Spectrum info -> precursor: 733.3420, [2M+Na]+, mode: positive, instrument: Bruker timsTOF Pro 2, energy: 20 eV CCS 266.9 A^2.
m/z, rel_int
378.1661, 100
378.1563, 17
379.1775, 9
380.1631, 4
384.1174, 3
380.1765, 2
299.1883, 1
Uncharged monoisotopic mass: 355.1757. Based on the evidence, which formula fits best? C17H21N7O2. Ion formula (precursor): C34H42N14NaO4+.
